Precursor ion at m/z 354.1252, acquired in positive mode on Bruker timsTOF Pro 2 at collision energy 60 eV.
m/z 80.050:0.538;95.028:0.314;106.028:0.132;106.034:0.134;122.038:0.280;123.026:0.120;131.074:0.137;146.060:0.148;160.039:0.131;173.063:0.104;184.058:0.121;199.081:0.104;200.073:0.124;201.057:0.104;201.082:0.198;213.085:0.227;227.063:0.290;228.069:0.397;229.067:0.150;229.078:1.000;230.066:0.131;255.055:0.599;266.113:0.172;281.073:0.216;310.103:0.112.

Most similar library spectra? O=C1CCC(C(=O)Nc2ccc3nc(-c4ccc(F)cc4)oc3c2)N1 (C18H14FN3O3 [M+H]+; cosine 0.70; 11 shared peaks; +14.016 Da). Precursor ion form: [M+H]+. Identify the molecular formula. C19H16FN3O3. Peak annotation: 229.078 C13H10FN2O+, 227.063 C13H8FN2O+, 80.050 C5H6N+. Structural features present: amide; lactam; benzene ring; aryl fluoride. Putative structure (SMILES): O=C1CC(C(=O)Nc2ccc3nc(-c4ccc(F)cc4)oc3c2)CCN1.
